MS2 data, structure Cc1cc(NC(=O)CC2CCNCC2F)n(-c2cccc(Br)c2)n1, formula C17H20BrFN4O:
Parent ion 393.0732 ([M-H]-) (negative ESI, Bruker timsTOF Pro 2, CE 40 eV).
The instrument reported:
373.0679 : 82, 345.0396 : 3, 344.0404 : 100, 293.1414 : 2, 275.9776 : 20, 249.9991 : 48, 170.9462 : 2, 170.0728 : 10, 155.0481 : 3, 143.0603 : 3, 78.9197 : 61
